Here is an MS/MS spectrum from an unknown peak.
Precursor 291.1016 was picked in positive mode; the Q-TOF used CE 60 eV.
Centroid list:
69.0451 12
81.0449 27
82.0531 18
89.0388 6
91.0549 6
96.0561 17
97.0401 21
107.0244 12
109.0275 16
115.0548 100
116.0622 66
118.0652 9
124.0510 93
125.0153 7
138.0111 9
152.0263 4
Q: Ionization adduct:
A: [M+H]+
Q: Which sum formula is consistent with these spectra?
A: C14H15ClN4O
Q: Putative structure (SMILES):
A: Cn1cc(NC(=O)NC2(c3cccc(Cl)c3)CC2)cn1
